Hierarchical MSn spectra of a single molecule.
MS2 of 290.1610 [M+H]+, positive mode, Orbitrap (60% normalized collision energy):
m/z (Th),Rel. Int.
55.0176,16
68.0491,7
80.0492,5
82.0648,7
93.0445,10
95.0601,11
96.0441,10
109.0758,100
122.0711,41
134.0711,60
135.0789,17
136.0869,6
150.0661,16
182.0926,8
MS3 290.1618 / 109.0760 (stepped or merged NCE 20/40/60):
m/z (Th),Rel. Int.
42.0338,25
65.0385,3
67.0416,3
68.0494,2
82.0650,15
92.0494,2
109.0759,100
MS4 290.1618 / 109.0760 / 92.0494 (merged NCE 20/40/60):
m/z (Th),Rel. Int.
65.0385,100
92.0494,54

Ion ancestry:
C14H20N5O2+, minus C8H11N3O2 gives C6H9N2+, minus H3N gives C6H6N+
{"formula": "C14H19N5O2", "smiles": "COC(=O)C1CCc2nnc(Cn3nc(C)cc3C)n2C1"}
